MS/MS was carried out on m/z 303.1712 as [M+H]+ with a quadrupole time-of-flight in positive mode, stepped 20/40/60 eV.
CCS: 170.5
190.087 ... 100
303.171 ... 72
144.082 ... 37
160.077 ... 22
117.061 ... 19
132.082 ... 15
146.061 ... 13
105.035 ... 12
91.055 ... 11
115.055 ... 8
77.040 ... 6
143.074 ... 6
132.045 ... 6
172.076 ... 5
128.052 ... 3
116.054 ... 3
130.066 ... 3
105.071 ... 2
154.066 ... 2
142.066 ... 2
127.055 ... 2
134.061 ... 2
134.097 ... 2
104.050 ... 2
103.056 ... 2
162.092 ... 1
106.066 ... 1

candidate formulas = C10H22N8OS (+0.6 ppm), C17H22N2O3 (+2.9 ppm), C13H26F3O2P (+5.5 ppm), C11H23N6O2P (+6.3 ppm), C14H26N2O3S (-8.2 ppm); 22 CHNOPSFCl formulas within 10 ppm
formula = C17H22N2O3
fragments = 190.087 C11H12NO2+; 160.077 C10H10NO+; 146.061 C9H8NO+; 144.082 C10H10N+; 132.082 C9H10N+
rdbe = 8
groups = amide, alcohol, aniline nitrogen, benzene ring, morpholine, pyrrolidine
smiles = O=C(c1ccccc1N1CCOCC1)N1CC(O)C2(CC2)C1
